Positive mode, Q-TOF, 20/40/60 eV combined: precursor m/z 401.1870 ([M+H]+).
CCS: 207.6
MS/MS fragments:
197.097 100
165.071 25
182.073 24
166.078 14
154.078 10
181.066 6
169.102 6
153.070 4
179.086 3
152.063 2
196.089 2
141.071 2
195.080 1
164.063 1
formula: C25H24N2O3
groups: amide; lactam; methoxy; benzene ring
smiles: c1cc(C(=O)NC(c2ccccc2)c2cccc(OC)c2)cc2c1N(C)C(=O)CC2
